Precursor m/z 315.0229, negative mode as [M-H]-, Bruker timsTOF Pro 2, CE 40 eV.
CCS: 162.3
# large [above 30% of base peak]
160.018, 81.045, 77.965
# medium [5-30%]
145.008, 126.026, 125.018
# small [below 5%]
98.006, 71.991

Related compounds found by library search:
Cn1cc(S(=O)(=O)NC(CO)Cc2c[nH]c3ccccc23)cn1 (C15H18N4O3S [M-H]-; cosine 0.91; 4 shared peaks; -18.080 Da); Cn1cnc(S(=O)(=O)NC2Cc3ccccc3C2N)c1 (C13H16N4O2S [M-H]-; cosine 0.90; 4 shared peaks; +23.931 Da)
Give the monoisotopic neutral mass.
316.0300
Formula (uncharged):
C10H12N4O4S2
What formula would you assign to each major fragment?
160.018 C4H6N3O2S-, 145.008 C4H5N2O2S-, 125.018 C5H5N2S-, 81.045 C4H5N2-, 77.965 NO2S-
SMILES:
Cc1sc(CNS(=O)(=O)c2cnn(C)c2)nc1C(=O)O
